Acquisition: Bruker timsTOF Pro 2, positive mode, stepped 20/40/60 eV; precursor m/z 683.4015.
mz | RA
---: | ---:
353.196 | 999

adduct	[2M+Na]+
formula	C18H26N4O2
